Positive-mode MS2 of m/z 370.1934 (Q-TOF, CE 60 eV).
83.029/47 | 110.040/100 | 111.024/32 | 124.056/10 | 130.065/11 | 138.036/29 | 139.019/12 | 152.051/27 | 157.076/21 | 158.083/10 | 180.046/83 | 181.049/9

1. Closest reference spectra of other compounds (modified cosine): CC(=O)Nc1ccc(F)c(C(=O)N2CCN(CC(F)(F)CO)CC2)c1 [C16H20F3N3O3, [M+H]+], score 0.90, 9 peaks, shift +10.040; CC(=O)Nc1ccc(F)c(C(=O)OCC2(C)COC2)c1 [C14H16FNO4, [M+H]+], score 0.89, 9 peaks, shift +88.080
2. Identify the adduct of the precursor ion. [M+H]+
3. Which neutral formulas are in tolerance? C21H24FN3O2 (+2.4 ppm), C20H29ClFNO2 (-2.6 ppm), C14H32N3O4PS (+2.7 ppm), C16H24F5N3O (+5.9 ppm); 50 CHNOPSFCl formulas within 10 ppm
4. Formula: C21H24FN3O2
5. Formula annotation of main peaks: 180.046 C9H7FNO2+; 157.076 C10H9N2+; 152.051 C8H7FNO+; 138.036 C7H5FNO+; 130.065 C9H8N+; 124.056 C7H7FN+; 110.040 C6H5FN+
6. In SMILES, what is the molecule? CC(=O)Nc1ccc(F)c(C(=O)Nc2ccccc2N2CCCCCC2)c1
